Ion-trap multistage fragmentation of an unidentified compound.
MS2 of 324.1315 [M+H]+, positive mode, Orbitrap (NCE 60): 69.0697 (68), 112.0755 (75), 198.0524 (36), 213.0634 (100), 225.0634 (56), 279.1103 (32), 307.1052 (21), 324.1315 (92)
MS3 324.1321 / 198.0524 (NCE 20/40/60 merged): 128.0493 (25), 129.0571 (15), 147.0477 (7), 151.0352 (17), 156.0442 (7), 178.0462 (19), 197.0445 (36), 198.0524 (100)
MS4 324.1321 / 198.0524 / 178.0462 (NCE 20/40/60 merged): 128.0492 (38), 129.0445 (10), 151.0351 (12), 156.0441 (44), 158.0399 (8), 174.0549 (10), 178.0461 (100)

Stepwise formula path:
C16H17F3N3O+, minus C6H10N2O gives C10H7F3N+, minus FH gives C10H6F2N+
formula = C16H16F3N3O
smiles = NC(=O)C1CCN(c2ccnc3cc(C(F)(F)F)ccc23)CC1
